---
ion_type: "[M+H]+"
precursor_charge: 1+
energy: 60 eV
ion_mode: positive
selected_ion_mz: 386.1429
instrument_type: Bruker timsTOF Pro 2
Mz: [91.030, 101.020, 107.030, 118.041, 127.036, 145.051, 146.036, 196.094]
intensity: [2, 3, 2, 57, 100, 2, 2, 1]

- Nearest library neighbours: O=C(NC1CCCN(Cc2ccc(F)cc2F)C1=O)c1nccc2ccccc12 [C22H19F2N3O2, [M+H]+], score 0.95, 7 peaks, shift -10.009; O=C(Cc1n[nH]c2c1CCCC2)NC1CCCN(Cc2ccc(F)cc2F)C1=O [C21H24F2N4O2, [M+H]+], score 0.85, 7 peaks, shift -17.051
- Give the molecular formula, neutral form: C19H17F2N5O2
- Annotated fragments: 127.036 C7H5F2+
- Structure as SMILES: O=C(NC1CCCN(Cc2ccc(F)cc2F)C1=O)c1ccc2nc[nH]c2n1
- So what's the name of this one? N-{1-[(2,4-difluorophenyl)methyl]-2-oxopiperidin-3-yl}-3H-imidazo[4,5-b]pyridine-5-carboxamide
